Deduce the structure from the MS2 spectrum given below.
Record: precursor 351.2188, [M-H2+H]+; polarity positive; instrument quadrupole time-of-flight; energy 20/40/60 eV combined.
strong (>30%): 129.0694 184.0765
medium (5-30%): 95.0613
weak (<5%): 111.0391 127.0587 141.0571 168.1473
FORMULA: C21H28N4O
SMILES: Cc1cccc2c(CCC(=O)NCC(c3ccnn3C)C(C)C)c[nH]c12
NAME: 3-(7-methyl-1H-indol-3-yl)-N-[3-methyl-2-(1-methyl-1H-pyrazol-5-yl)butyl]propanamide
